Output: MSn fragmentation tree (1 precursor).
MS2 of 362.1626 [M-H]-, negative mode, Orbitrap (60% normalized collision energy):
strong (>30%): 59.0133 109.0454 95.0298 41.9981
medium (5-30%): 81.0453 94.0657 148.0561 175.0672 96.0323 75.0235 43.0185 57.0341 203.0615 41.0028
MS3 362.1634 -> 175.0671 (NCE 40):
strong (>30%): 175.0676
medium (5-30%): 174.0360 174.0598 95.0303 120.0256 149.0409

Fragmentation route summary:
C17H21FN5O3- -(C7H13N3O3)-> C10H8FN2-
Q: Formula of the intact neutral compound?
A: C17H22FN5O3
Q: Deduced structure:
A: Cc1c(NC(=O)N2CC(C)OC(CO)C2)nnn1Cc1cccc(F)c1
